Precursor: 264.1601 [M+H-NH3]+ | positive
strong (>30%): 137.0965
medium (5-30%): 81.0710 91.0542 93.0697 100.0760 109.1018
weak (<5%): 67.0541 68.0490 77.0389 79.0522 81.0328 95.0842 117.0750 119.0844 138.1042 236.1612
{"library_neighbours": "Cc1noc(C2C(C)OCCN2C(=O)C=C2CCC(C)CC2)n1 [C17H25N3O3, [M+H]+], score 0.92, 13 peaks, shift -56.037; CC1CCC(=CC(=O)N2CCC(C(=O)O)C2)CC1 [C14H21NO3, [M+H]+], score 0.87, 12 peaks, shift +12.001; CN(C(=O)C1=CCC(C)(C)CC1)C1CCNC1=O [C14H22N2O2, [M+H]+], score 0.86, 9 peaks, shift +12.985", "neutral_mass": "280.1787", "formula": "C15H24N2O3", "precursor_ion": "C15H22NO3+", "fragments": "137.0965 C9H13O+; 109.1018 C8H13+; 100.0760 C5H10NO+; 93.0697 C7H9+; 81.0710 C6H9+", "smiles": "COC1CC(C(N)=O)N(C(=O)C=C2CCC(C)CC2)C1", "instrument": "Bruker timsTOF Pro 2", "collision_energy": "20/40/60 eV combined", "ccs": "169.7"}
